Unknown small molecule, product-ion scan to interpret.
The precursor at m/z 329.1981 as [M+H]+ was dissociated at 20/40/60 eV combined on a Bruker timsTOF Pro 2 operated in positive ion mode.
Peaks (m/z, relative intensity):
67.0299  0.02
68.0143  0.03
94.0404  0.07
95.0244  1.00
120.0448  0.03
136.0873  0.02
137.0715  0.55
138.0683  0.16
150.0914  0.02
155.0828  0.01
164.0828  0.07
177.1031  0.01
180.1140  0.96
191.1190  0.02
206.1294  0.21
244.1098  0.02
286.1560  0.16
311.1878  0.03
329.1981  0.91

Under [M+H]+, neutral M equals 329.1981 - 1.0073 = 328.1908 Da.
My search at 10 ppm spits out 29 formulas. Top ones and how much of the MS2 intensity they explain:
C15H25FN4O3 -0.7 ppm, 93%
C18H24N4O2 +2.7 ppm, 97%
C11H21FN10O +7.4 ppm, 87%
C15H28N4O2S -7.5 ppm, 91%
Preferred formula C18H24N4O2 -- +2.7 ppm, RDBE 9, strongest fragment support.
My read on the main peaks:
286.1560 C16H20N3O2+, loss of C2H5N
206.1294 C11H16N3O+, loss of C7H9NO
180.1140 C9H14N3O+, loss of C9H11NO
164.0828 C8H10N3O+, loss of C10H15NO
138.0683 C6H8N3O+, loss of C12H17NO
137.0715 C7H9N2O+, loss of C11H16N2O
120.0448 C7H6NO+, loss of C11H19N3O
95.0244 C4H3N2O+, loss of C14H22N2O
94.0404 C4H4N3+, loss of C14H21NO2
Observed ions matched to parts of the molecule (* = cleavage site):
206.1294 *CCN(CC*)C(=O)c1cn(C(C)C)cn1
137.0715 *C(=O)c1cn(C(C)C)cn1
120.0448 *N(*)c1ccccc1OC
95.0244 *C(=O)c1cn(*)cn1
Pretty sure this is COc1ccccc1N1CCN(C(=O)c2cn(C(C)C)cn2)CC1 - formula checks out as C18H24N4O2.
